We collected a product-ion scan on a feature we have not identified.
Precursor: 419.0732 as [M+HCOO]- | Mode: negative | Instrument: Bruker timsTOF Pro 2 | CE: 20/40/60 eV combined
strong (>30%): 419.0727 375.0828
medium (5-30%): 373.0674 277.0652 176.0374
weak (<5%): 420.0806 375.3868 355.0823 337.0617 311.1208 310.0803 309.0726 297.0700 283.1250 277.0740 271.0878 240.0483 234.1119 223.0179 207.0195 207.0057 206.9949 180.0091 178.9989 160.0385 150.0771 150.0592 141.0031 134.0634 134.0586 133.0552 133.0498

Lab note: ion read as [M+HCOO]-, so M = 419.0732 - 44.9982 = 374.0750 Da.
Accurate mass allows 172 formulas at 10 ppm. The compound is C15H16F2N2O5S (+0.5 ppm, 8 rings plus double bonds).
Fragment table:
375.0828 C15H17F2N2O5S-, loss of CO2
373.0674 C15H15F2N2O5S-, loss of formic acid from the adduct (CH2O2)
277.0652 C13H13N2O3S-, loss of C3H4F2O4
This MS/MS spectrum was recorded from CN1C(=O)c2ccc(S(=O)(=O)N3CCC(F)(F)C(CO)C3)cc2C1=O, which has the formula C15H16F2N2O5S.
